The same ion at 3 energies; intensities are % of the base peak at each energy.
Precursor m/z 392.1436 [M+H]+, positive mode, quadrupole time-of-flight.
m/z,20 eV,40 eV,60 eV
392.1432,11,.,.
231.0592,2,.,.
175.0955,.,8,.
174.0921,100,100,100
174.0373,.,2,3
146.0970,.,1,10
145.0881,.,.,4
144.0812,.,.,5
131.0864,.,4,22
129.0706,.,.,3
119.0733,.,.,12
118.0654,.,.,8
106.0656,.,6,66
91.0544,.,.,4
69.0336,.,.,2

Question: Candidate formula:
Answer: C22H21N3O2S
Question: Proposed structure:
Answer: O=C(Cc1csc(-c2ccccc2)n1)NCc1ccc(N2CCCC2=O)cc1
